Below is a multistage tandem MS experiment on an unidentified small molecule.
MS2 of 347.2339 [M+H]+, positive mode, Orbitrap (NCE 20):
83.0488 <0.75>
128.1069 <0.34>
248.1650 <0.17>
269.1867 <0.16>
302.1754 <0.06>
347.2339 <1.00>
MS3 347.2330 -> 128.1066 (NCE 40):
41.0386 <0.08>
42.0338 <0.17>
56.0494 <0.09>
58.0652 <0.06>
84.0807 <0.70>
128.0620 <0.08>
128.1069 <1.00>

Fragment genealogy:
C20H31N2O3+ -(C13H17NO2)-> C7H14NO+
{"formula": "C20H30N2O3", "smiles": "CCN1CCN(C(=O)COc2cccc(C(C)C)c2)CC12CCOC2"}
